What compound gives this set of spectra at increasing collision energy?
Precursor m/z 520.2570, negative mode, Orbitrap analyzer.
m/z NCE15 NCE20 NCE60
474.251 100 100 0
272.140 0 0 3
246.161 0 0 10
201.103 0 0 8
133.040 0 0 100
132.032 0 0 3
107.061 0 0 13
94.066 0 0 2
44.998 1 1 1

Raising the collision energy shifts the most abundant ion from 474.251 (C27H32N5O3-) to 133.040 (C7H5N2O-).
ADDUCT	[M+HCOO]-
FRAGMENTS	474.251 C27H32N5O3-, 133.040 C7H5N2O-, 107.061 C6H7N2-
FORMULA	C27H33N5O3
SMILES	O=C(CN1CCCCCC1)Nc1cccc(NC(=O)C2CCN(c3nc4ccccc4o3)CC2)c1
